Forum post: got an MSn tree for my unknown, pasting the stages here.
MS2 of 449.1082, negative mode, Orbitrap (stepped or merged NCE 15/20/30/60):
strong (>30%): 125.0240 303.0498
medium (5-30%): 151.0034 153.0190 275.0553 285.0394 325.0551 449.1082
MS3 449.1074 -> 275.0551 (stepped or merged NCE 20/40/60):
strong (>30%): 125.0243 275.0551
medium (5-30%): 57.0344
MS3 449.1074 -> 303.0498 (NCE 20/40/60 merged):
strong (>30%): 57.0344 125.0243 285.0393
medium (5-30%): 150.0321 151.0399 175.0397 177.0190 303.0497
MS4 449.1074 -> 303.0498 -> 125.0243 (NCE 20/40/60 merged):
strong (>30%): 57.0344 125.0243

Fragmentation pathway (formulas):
C21H21O11- -(C7H10O5)-> C14H11O6-
C21H21O11- -(C6H10O4)-> C15H11O7- -(C9H6O4)-> C6H5O3-
{"adduct": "[M-H]-", "formula": "C21H22O11", "name": "Taxifolin 7-O-rhamnoside", "smiles": "C1(Oc2cc(O)c3c(c2)OC(c2ccc(O)c(O)c2)C(O)C3=O)OC(C)C(O)C(O)C1O", "reported_from": "Hypericum japonicum"}
